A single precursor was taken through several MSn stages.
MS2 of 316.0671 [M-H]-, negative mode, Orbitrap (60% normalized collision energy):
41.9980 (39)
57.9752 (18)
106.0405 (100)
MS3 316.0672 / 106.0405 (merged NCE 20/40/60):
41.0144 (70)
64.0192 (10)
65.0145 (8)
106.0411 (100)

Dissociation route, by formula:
C14H11FN5OS-, minus C9H7FN2OS gives C5H4N3-
Question: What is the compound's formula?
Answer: C14H12FN5OS
Question: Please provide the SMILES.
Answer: Cc1cc(N)nc(SCc2nnc(-c3ccc(F)cc3)o2)n1
